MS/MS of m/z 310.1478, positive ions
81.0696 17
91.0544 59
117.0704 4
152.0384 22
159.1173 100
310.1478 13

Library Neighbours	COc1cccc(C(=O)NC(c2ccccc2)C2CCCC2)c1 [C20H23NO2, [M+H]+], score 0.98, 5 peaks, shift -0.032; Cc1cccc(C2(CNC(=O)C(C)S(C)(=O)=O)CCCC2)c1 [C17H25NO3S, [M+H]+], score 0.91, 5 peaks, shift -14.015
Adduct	[M+H]+
Candidate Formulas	C16H23NO3S (+2.1 ppm), C14H25F2NS2 (+2.8 ppm), C12H22F2N3O2P (-4.0 ppm); 25 CHNOPSFCl formulas within 10 ppm
Formula	C16H23NO3S
Smiles	CC(C(=O)NC1CCCCC1c1ccccc1)S(C)(=O)=O
Instrument	Bruker timsTOF Pro 2
Collision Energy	20 eV
Ccs	164.8
